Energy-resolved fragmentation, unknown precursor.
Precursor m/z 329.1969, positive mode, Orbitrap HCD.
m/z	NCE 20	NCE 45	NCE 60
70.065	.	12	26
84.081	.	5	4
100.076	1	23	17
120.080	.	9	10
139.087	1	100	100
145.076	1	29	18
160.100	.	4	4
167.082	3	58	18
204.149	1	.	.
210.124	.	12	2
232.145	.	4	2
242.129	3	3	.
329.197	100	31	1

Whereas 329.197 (C18H25N4O2+) is the most intense fragment under gentle conditions, 139.087 (C7H11N2O+) prevails under harsh ones.
Determine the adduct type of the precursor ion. [M+H]+. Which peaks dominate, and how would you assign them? 210.124 C10H16N3O2+, 167.082 C8H11N2O2+, 145.076 C9H9N2+, 139.087 C7H11N2O+, 120.080 C8H10N+, 100.076 C5H10NO+, 70.065 C4H8N+. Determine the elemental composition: C18H24N4O2. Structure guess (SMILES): O=C1C2CCCN2C(=O)N1CCN1CCN(c2ccccc2)CC1.
